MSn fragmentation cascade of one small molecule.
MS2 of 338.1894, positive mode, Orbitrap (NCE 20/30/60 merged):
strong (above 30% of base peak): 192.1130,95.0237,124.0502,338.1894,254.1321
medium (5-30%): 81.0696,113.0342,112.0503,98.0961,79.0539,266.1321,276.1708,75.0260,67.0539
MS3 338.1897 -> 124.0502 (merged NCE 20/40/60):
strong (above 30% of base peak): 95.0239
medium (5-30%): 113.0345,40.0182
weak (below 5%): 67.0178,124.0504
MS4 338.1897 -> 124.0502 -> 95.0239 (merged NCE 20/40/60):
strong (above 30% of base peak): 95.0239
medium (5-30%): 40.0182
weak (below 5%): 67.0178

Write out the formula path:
C17H28N3O2S+ -(C12H22OS)-> C5H6N3O+ -(CH3N)-> C4H3N2O+
1. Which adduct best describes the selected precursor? [M+H]+
2. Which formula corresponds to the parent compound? C17H27N3O2S
3. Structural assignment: CCSC1CCCCN(C(=O)c2ccn(C3CCOCC3)n2)C1
